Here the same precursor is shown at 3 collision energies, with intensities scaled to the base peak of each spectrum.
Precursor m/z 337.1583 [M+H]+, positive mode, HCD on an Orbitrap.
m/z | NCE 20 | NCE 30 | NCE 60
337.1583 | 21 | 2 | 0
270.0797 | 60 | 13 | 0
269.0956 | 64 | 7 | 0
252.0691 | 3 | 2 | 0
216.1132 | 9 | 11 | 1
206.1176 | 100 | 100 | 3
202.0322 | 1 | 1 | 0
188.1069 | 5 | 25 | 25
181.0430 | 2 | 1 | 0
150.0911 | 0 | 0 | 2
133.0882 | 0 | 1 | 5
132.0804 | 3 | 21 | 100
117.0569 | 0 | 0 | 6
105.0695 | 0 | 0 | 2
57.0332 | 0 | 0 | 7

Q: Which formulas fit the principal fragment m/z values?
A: 269.0956 C12H17N2O3S+, 188.1069 C12H14NO+, 132.0804 C9H10N+
Q: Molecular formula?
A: C17H24N2O3S
Q: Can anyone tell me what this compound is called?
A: N-CYCLOPENTYL-5-METHYL-1-PROPANOYL-2,3-DIHYDRO-1H-INDOLE-6-SULFONAMIDE
Q: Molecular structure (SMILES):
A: CCC(=O)N1CCc2cc(C)c(S(=O)(=O)NC3CCCC3)cc21
